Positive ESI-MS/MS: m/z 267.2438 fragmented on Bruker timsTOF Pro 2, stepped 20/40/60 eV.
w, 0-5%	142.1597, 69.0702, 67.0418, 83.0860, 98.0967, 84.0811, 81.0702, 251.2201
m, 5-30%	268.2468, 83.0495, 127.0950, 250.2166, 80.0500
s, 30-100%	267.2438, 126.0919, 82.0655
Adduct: [M+H]+
Neutral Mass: 266.2358
Formula: C16H30N2O
Smiles: O=C(CC1CCNCC1)NCC1CCCCCCC1
